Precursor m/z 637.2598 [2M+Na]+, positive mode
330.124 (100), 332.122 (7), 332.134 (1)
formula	C15H21N3O2S
fragments	330.124 C15H21N3NaO2S+
instrument	Bruker timsTOF Pro 2
collision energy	40 eV
ccs	239.3
